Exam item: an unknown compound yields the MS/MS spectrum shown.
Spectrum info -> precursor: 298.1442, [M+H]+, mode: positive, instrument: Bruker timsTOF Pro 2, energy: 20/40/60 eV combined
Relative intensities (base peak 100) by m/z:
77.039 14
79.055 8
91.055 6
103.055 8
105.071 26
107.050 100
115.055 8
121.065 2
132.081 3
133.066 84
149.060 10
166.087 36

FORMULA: C18H19NO3
SMILES: O=C(CCc1ccc(O)cc1)NC1c2ccccc2CC1O
